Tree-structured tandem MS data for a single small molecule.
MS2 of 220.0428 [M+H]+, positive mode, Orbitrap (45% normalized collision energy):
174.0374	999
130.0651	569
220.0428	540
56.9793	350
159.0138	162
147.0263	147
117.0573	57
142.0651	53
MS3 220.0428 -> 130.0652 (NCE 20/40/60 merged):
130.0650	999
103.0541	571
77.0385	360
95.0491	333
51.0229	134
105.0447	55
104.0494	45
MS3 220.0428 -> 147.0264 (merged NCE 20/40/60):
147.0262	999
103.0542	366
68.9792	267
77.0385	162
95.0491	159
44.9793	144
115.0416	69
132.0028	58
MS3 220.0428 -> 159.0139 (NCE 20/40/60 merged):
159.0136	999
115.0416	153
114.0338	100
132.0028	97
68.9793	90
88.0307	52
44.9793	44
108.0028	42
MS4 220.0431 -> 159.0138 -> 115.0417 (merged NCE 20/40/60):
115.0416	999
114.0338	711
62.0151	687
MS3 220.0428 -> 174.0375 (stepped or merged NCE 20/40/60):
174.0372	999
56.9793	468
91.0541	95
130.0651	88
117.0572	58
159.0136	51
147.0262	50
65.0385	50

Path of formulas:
C11H10NO2S+ -(C2H5O2)-> C9H5NS+ -(CS)-> C8H5N+
C11H10NO2S+ -(CH2O2)-> C10H8NS+
- Molecular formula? C11H9NO2S
- Can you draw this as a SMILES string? c1(C)ccc(-c2nc(C(=O)O)cs2)cc1
- Any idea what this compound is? 2-(4-methylphenyl)-1,3-thiazole-4-carboxylic Acid
